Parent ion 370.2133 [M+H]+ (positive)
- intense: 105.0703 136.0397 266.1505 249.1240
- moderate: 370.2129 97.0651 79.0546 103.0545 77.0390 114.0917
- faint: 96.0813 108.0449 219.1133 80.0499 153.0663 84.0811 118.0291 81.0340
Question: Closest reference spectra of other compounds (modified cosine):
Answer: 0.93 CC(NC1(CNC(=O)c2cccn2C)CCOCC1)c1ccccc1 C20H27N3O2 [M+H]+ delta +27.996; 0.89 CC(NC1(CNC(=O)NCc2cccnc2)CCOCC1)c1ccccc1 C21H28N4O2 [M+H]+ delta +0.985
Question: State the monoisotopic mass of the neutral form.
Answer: 369.2052
Question: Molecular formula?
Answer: C21H27N3O3
Question: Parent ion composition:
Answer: C21H28N3O3+
Question: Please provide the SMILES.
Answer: Cc1cc(=O)[nH]cc1C(=O)NCC1(NC(C)c2ccccc2)CCOCC1
Question: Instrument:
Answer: Bruker timsTOF Pro 2
Question: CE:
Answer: stepped 20/40/60 eV
Question: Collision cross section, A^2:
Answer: 192.2
